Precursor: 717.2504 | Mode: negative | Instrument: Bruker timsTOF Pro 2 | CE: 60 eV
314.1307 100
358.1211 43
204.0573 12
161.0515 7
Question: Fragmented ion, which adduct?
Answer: [2M-H]-
Question: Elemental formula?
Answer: C18H18FN3O4
Question: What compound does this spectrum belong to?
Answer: (3aS,7aS)-2-[5-(4-fluorophenyl)-1H-pyrazole-3-carbonyl]-octahydropyrano[3,4-c]pyrrole-7a-carboxylic acid
Question: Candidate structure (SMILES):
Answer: O=C(c1cc(-c2ccc(F)cc2)[nH]n1)N1CC2COCCC2(C(=O)O)C1
